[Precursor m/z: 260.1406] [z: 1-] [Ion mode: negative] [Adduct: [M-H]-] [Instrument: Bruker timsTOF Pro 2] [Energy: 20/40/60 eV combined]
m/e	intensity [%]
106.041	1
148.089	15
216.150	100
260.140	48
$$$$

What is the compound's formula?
C14H19N3O2
Major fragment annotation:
216.150 C13H18N3-; 148.089 C8H10N3-
What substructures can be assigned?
carboxylic acid; piperidine; pyrimidine
Enter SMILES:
C1(C(=O)O)CCCN(c2cc(C)nc(C3CC3)n2)C1
